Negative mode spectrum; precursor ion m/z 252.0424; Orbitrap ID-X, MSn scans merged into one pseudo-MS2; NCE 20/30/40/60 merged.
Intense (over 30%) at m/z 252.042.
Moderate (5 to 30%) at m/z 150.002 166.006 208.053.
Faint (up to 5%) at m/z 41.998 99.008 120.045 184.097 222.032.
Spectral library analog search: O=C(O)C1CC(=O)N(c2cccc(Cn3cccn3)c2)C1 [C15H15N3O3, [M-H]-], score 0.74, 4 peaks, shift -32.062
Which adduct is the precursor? [M-H]-
Molecular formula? C12H12ClNO3
What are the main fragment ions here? 222.032 C11H9ClNO2-, 208.053 C11H11ClNO-, 166.006 C8H5ClNO-
Top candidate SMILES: O=C(O)C1CC(=O)N(Cc2ccccc2Cl)C1
